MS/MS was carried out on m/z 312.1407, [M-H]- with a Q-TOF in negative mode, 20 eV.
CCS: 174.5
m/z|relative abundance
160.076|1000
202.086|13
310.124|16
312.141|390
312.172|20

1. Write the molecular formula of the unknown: C19H20FNO2
2. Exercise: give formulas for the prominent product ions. 160.076 C10H10NO-
3. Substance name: N-[1-(4-fluorophenyl)-3-hydroxypropan-2-yl]-1-phenylcyclopropane-1-carboxamide
4. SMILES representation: O=C(NC(CO)Cc1ccc(F)cc1)C1(c2ccccc2)CC1
